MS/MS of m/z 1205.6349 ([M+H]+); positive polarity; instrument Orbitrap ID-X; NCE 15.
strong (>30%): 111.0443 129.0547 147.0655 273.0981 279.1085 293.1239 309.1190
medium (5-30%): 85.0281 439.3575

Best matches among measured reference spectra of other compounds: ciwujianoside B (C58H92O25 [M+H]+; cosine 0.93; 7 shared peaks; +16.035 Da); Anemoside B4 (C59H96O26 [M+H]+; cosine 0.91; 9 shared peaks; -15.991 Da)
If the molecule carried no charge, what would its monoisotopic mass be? 1204.6241
Provide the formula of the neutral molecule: C59H96O25
Identify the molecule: Cussosaponin C
SMILES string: C=C(C)C1CCC2(C(=O)OC3OC(COC4OC(CO)C(OC5OC(C)C(O)C(O)C5O)C(O)C4O)C(O)C(O)C3O)CCC3(C)C(CCC4C5(C)CCC(OC6OCC(O)C(O)C6OC6OC(C)C(O)C(O)C6O)C(C)(C)C5CCC43C)C12
Top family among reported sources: Ranunculaceae
